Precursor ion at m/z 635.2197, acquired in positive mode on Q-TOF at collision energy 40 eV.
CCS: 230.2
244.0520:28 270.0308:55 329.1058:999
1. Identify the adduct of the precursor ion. [2M+Na]+
2. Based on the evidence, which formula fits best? C14H18N4O2S
3. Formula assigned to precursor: C28H36N8NaO4S2+
4. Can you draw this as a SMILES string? COc1cccc(Cc2nnc(NC(=O)NC(C)C)s2)c1
